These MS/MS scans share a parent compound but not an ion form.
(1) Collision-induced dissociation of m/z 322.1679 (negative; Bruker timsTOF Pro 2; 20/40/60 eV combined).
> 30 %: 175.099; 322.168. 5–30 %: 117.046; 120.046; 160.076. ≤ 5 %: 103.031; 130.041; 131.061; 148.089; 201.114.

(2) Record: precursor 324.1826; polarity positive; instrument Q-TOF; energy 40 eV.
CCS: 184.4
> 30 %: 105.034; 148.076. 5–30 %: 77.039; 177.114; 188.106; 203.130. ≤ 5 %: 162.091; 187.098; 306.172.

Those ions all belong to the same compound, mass 323.1752 from 322.1679 as [M-H]-, 323.1753 from 324.1826 as [M+H]+.
Neutral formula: C18H21N5O. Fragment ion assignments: from the [M-H]- precursor, 201.114 C11H13N4-; 175.099 C9H11N4-; 120.046 C7H6NO-; 117.046 C7H5N2-. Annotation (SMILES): CCc1nnc(NCCNC(=O)c2ccccc2)c(C#N)c1CC.
